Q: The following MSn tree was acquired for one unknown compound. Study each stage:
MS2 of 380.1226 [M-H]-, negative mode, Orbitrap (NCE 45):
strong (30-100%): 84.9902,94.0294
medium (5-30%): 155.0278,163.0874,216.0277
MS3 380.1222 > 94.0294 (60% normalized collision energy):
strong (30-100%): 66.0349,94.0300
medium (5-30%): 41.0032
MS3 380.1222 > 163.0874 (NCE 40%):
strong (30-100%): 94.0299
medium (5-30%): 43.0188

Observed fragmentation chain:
C18H17F3N3O3- -(C9H6F3NO2)-> C9H11N2O-
Which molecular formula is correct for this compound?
C18H18F3N3O3
Top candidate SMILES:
O=C(NCc1ccc(OC(F)(F)F)cc1)c1cncc(N2CCOCC2)c1
